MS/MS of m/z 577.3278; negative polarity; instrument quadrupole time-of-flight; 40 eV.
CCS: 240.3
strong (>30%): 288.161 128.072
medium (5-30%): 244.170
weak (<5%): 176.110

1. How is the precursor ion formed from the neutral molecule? [2M-H]-
2. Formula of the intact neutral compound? C17H23NO3
3. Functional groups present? carboxylic acid; amide; benzene ring; piperidine
4. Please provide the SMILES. Cc1cc(C)cc(CCC(=O)N2CCCC(C(=O)O)C2)c1
